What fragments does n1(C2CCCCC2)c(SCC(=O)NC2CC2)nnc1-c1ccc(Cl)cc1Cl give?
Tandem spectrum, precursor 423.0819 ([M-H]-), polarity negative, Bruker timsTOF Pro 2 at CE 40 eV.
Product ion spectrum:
peak 326.029 1.00, peak 294.054 0.06, peak 243.956 0.07, peak 243.951 0.44, peak 243.945 0.07, peak 123.092 0.38
Ion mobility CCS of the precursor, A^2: 197.6
